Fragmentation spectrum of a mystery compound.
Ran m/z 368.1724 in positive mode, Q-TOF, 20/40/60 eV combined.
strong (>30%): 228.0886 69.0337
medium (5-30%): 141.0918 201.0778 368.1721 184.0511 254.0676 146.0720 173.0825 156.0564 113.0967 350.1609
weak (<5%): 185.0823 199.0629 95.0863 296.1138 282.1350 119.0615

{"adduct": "[M+H]+", "formula": "C19H21N5O3", "rdbe": "12", "smiles": "c1cccc(-n2ncc3c(=O)[nH]cnc32)c1NC(=O)C1CCOC1C(C)C", "name": "N-(2-{4-oxo-1H,4H,5H-pyrazolo[3,4-d]pyrimidin-1-yl}phenyl)-2-(propan-2-yl)oxolane-3-carboxamide"}
